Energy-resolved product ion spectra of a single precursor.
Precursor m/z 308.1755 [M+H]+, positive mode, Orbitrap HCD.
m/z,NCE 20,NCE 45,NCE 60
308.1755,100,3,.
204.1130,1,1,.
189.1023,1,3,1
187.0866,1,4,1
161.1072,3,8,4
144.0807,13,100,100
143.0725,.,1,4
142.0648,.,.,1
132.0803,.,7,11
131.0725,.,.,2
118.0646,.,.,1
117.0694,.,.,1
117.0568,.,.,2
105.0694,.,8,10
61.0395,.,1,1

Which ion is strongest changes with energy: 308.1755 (C19H22N3O+) at the low end, 144.0807 (C10H10N+) at the high end.
Which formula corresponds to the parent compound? C19H21N3O. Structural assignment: n1cccc2c1CC1CCN(C(=O)NC(C)c3ccccc3)C21.
